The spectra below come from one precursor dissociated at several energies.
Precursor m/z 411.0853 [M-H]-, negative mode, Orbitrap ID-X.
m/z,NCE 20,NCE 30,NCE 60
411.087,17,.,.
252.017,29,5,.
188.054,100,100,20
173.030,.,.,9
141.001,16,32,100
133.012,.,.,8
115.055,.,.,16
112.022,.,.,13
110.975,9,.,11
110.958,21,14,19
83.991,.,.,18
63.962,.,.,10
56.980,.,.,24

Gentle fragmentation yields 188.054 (C11H10NS-) as the main ion, while stronger fragmentation makes 141.001 (C6H5O2S-) the main ion.
1. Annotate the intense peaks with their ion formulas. 252.017 C11H10NO2S2-, 188.054 C11H10NS-, 141.001 C6H5O2S-, 115.055 C9H7-, 112.022 C5H6NS-
2. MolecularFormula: C21H20N2O3S2
3. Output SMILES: CN(c1ccsc1C(=O)Nc1ccc2c(c1)CCC2)S(=O)(=O)c1ccccc1
